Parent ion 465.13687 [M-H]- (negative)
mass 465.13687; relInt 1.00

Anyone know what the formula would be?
C21H27ClN4O4S
Which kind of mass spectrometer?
Orbitrap ID-X
Which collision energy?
NCE 20
